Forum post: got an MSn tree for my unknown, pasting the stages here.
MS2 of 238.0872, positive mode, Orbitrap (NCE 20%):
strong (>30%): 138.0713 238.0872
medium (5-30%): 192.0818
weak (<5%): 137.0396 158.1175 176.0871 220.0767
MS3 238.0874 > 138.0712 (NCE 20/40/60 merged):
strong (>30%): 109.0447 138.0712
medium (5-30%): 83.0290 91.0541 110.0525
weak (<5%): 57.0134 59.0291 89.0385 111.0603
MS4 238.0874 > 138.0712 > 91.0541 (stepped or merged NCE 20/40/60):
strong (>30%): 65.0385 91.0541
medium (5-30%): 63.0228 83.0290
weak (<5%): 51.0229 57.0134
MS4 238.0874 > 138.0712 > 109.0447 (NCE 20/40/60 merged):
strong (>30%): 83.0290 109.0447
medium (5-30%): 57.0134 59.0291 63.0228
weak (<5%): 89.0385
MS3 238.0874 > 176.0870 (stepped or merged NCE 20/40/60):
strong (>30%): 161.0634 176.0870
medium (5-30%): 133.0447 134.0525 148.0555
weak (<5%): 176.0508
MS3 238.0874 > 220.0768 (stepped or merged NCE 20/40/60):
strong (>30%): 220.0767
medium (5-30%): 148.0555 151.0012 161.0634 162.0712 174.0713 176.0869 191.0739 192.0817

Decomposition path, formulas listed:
C12H13FNO3+ -(C4H4O3)-> C8H9FN+ -(CH2FN)-> C7H7+
C12H13FNO3+ -(C4H4O3)-> C8H9FN+ -(CH3N)-> C7H6F+
C12H13FNO3+ -(CH2O3)-> C11H11FN+
C12H13FNO3+ -(H2O)-> C12H11FNO2+
- Which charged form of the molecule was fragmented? [M+H]+
- Composition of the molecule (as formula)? C12H12FNO3
- Can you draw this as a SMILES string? Cc1ccc(N2CC(C(=O)O)CC2=O)cc1F
